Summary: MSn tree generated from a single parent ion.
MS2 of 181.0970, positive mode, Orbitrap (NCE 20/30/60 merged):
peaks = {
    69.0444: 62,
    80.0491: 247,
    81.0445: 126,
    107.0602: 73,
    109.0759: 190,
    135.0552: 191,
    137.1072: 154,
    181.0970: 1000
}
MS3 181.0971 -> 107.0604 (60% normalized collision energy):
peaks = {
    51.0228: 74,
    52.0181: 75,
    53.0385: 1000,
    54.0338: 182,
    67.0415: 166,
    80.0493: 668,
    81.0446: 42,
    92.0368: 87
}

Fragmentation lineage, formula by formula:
C9H13N2O2+ -(C3H6O2)-> C6H7N2+
{"adduct": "[M+H]+", "formula": "C9H12N2O2", "smiles": "C1CC1c1c(C(=O)O)cnn1CC", "name": "5-cyclopropyl-1-ethyl-1H-pyrazole-4-carboxylic acid"}
